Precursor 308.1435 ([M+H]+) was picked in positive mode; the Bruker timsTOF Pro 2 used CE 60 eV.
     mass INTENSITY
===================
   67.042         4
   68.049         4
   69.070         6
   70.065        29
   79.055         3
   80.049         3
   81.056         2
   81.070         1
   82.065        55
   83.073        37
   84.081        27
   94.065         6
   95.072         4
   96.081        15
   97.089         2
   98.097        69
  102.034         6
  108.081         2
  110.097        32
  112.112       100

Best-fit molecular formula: C15H21N3O2S. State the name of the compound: 3-cyano-N-methyl-N-[(1-methylpiperidin-4-yl)methyl]benzene-1-sulfonamide. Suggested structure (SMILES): CN1CCC(CN(C)S(=O)(=O)c2cccc(C#N)c2)CC1.
